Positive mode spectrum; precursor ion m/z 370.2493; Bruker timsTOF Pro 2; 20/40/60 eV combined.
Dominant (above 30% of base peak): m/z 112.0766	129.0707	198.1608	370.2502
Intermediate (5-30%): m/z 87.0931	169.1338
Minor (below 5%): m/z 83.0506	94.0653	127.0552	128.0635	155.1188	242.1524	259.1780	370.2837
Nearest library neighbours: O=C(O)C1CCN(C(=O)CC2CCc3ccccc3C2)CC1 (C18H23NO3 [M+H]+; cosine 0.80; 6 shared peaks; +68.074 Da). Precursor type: [M+H]+. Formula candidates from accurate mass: C22H31N3O2 (+1.1 ppm), C17H32ClN7 (+3.4 ppm), C12H32FN9OS (-3.9 ppm), C15H36FN5S2 (+6.5 ppm), C15H36N3O5P (+7.5 ppm); 32 CHNOPSFCl formulas within 10 ppm. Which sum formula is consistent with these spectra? C22H31N3O2. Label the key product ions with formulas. 198.1608 C10H20N3O+; 169.1338 C9H17N2O+; 129.0707 C10H9+; 112.0766 C6H10NO+; 87.0931 C4H11N2+. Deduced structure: O=C1CCC(N2CCN(C(=O)CC3CCc4ccccc4C3)CC2)CCN1.
